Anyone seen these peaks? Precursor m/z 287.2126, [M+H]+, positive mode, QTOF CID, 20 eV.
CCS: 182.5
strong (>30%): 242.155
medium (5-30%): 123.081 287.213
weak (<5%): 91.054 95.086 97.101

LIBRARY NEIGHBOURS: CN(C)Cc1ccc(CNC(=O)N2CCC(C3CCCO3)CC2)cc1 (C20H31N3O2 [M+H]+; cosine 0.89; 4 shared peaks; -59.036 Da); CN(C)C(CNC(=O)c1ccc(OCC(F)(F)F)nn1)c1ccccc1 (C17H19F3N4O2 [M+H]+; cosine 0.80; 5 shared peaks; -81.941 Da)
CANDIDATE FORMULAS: C18H26N2O (+2.8 ppm), C16H31O2P (-2.9 ppm), C17H31ClO (-3.6 ppm), C8H24F2N8O (+4.2 ppm), C11H23FN8 (+8.2 ppm); 8 CHNOPSFCl formulas within 10 ppm
FORMULA: C18H26N2O
PRECURSOR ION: C18H27N2O+
FRAGMENTS: 242.155 C16H20NO+, 123.081 C8H11O+
SMILES: c1cc(CN(C)C)ccc1CNC(=O)C12CCCCC1C2
